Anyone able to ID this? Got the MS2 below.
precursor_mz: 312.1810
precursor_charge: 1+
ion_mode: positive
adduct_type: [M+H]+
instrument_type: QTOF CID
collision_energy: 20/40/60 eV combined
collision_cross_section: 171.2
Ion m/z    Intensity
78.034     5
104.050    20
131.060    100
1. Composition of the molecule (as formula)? C17H21N5O
2. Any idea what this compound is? (2S,3S)-2-(1-ethyl-1H-imidazol-2-yl)-N-({pyrazolo[1,5-a]pyridin-3-yl}methyl)oxolan-3-amine
3. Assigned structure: CCn1ccnc1C1OCCC1NCc1cnn2ccccc12
